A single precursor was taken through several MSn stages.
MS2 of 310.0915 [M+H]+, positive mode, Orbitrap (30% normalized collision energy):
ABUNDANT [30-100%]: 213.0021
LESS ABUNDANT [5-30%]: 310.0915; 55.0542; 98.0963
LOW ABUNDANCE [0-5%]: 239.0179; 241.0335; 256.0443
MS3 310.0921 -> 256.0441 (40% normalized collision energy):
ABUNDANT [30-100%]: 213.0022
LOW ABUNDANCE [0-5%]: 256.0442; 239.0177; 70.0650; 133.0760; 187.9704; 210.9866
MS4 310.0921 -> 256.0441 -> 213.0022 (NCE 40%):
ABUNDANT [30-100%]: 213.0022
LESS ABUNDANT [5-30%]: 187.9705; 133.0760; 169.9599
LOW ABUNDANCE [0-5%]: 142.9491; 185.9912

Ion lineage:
C14H21BrN3+ -(C4H6)-> C10H15BrN3+ -(C2H5N)-> C8H10BrN2+
Based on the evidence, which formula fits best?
C14H20BrN3
So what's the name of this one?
1-(5-Bromo-6-methylpyridin-2-yl)-4-(cyclopropylmethyl)piperazine
Annotation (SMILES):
Cc1nc(N2CCN(CC3CC3)CC2)ccc1Br
